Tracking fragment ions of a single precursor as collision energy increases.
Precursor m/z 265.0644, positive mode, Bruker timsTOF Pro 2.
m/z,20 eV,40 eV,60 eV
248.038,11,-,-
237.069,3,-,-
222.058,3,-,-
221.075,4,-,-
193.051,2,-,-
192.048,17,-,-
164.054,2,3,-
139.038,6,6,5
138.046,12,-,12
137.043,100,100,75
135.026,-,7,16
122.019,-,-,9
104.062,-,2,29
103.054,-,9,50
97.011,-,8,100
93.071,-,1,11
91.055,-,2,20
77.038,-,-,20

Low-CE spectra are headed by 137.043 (C8H9S+); high-CE spectra are headed by 97.011 (C5H5S+).
What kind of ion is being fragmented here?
[M+H-NH3]+
Proposed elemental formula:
C12H15N3O3S
Annotated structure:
O=C(N)C(NC(=O)C1CCCc2sccc21)C(N)=O
